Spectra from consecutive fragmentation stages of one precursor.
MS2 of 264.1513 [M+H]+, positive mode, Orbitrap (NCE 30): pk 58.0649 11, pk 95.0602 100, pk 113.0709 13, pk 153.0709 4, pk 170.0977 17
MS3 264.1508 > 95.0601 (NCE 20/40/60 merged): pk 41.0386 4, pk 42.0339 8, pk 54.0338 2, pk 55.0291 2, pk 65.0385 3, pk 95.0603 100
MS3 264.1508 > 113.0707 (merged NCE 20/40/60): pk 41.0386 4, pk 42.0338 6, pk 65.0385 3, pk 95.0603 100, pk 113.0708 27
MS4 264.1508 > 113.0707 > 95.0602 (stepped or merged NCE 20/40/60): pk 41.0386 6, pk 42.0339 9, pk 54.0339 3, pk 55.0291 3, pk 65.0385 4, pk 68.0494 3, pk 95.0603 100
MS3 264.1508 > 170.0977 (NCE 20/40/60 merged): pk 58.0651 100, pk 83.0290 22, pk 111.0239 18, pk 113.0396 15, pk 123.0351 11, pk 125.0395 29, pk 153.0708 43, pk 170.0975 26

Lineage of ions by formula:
C14H19FN3O+ -(C9H12FNO)-> C5H7N2+
C14H19FN3O+ -(C5H6N2)-> C9H13FNO+
MolecularFormula: C14H18FN3O
Compound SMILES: Cc1cc(CNC(C)COc2ccc(F)cc2)n[nH]1
